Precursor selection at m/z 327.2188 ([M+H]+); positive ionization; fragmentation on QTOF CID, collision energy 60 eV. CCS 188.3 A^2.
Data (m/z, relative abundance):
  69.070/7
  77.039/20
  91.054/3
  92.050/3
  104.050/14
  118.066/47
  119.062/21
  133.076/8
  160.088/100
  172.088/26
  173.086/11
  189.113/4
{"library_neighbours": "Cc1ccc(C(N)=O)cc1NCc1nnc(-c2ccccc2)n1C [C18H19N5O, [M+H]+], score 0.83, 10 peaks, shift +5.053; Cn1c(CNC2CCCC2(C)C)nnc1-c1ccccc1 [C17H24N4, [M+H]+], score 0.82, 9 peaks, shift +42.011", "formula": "C19H26N4O", "precursor_ion": "C19H27N4O+", "name": "N-[(4-methyl-5-phenyl-4H-1,2,4-triazol-3-yl)methyl]cyclooctanecarboxamide", "smiles": "C1CCCC(C(=O)NCc2nnc(-c3ccccc3)n2C)CCC1"}
